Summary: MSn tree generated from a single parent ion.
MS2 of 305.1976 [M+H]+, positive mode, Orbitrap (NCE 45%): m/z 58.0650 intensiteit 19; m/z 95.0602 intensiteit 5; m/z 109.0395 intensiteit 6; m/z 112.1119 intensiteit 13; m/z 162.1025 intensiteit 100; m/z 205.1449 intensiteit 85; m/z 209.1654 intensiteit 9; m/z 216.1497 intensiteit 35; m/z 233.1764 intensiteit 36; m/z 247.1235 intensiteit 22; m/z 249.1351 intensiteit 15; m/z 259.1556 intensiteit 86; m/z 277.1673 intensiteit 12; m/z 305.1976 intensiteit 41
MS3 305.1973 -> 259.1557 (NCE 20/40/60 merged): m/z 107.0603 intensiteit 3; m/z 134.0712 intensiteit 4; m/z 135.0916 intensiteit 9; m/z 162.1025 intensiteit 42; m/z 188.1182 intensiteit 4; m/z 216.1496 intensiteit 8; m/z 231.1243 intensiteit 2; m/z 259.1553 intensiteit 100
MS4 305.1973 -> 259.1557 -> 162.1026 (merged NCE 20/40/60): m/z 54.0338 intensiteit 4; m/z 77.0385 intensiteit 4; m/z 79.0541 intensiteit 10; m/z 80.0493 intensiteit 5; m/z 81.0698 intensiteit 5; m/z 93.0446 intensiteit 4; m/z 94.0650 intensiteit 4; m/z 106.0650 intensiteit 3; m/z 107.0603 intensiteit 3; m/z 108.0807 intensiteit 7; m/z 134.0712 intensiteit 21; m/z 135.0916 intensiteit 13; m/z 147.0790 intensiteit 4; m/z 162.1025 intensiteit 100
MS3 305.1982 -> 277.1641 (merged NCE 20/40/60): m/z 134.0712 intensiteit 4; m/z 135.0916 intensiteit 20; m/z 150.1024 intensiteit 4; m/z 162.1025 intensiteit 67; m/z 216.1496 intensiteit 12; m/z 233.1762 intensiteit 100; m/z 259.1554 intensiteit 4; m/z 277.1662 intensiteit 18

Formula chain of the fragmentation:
C16H25N4O2+ -(C2H6O)-> C14H19N4O+ -(C5H7NO)-> C9H12N3+
C16H25N4O2+ -(C2H4)-> C14H21N4O2+
Formula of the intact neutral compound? C16H24N4O2. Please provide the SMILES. CCOC(=O)NC1CCN(c2ncnc3c2CCCC3)CC1.
